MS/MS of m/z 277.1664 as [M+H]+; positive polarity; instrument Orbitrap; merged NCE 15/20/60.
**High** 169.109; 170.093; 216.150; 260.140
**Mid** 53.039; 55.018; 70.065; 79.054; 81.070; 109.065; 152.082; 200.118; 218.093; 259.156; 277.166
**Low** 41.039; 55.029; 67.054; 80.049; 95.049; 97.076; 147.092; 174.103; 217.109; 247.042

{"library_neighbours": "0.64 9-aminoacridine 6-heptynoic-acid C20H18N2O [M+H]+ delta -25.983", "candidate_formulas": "C14H20N4O2 (+1.8 ppm), C11H21FN4O3 (-2.3 ppm), C14H28OS2 (+3.5 ppm), C12H25N2O3P (-4.2 ppm), C13H25ClN2O2 (-4.8 ppm); 6 CHNOPSFCl formulas within 5 ppm", "formula": "C14H20N4O2", "smiles": "CC#CCCCC(=O)Nc1c(C(N)=O)n[nH]c1C(C)C"}
